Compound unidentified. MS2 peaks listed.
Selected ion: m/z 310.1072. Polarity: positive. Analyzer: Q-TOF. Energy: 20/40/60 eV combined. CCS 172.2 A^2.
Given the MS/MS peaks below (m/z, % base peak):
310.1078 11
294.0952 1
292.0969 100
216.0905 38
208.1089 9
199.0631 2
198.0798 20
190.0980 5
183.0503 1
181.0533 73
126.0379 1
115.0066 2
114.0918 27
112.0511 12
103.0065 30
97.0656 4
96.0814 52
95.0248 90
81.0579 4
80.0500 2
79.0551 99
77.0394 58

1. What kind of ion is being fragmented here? [M+H]+
2. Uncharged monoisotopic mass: 309.0993
3. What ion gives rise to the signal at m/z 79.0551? C6H7+
4. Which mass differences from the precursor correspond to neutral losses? H2O (water) to 292.0969
5. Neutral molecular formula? C13H16ClN5O2
6. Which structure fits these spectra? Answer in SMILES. O=C(NC1CC(Cn2cc(Cl)cn2)CC1O)c1cn[nH]c1
